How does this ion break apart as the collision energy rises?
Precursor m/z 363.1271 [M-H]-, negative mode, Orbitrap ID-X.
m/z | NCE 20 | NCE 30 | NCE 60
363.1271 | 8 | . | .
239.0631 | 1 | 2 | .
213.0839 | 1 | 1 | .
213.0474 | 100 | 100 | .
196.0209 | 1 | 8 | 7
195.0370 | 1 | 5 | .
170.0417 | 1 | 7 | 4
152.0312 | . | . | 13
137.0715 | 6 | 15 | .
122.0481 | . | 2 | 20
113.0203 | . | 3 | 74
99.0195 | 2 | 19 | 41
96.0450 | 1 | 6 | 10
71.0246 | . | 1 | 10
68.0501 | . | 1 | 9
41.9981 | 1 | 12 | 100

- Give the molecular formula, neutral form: C17H18F2N4O3
- Translate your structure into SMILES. Cc1noc(C2CCCN(C(=O)CNC(=O)c3ccc(F)c(F)c3)C2)n1
